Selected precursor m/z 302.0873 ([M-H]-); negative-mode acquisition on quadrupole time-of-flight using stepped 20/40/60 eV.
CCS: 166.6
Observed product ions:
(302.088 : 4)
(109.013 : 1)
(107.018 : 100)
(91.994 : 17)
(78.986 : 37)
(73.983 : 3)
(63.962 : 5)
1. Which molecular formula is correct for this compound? C13H18FNO4S
2. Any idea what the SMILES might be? C(C)(C(=O)NC(C)c1cc(F)ccc1OC)S(C)(=O)=O
